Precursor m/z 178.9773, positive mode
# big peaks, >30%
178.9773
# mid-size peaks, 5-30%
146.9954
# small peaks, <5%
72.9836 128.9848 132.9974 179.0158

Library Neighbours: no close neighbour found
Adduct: [M+H]+
Formula: C5H4Cl2N2O
Fragments: 128.9848 C4H2ClN2O+
Name: 3,6-dichloro-4-methoxypyridazine
Smiles: n1nc(Cl)c(OC)cc1Cl
Instrument: Orbitrap ID-X
Collision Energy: NCE 20%
